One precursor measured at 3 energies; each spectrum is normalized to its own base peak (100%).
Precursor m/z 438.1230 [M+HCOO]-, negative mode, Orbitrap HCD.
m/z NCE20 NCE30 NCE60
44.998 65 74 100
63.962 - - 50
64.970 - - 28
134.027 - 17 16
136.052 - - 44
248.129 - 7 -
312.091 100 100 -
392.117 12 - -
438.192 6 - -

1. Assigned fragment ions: 392.117 C19H22NO6S-; 312.091 C14H18NO5S-; 136.052 C8H8O2-; 134.027 C4H8NO2S-; 64.970 HO2S-; 63.962 O2S-
2. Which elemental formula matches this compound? C19H23NO6S
3. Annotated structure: COc1ccc(CC(=O)N2CCC(S(=O)(=O)Cc3ccco3)C2)cc1OC
